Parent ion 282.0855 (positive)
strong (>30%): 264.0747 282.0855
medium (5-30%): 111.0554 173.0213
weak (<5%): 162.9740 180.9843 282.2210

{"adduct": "[M+H]+", "formula": "C13H10F3N3O", "precursor_ion": "C13H11F3N3O+", "class": "Benzene and substituted derivatives / Trifluoromethylbenzenes", "smiles": "FC(F)(F)c1ccc(C(=O)Nc2ccc(N)cn2)cc1", "name": "TFAP", "instrument": "Orbitrap ID-X", "collision_energy": "NCE 20%"}
